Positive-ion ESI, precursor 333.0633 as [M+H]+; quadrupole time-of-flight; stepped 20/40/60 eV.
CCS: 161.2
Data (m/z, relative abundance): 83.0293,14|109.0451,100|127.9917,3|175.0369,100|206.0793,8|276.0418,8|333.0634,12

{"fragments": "206.0793 C9H11F3NO+; 175.0369 C8H6F3O+; 127.9917 C3H2N3OS+", "formula": "C12H11F3N4O2S", "groups": "urea, benzene ring, trifluoromethyl", "smiles": "CN(Cc1ccccc1OC(F)(F)F)C(=O)Nc1nncs1"}
